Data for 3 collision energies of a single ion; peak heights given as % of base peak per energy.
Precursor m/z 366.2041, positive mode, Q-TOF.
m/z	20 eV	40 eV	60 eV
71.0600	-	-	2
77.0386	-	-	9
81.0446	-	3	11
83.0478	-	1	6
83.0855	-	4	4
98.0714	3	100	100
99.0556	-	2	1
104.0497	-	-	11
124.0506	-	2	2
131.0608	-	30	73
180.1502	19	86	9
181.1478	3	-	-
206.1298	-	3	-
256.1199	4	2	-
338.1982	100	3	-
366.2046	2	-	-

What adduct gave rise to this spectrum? [M+H]+
Top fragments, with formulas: 180.1502 C10H18N3+, 131.0608 C8H7N2+, 104.0497 C7H6N+, 98.0714 C4H8N3+, 81.0446 C4H5N2+
What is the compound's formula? C19H23N7O
In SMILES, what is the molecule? Cn1nc(C2CCCCC2)cc1NC(=O)Cc1ccc(-n2cnnn2)cc1
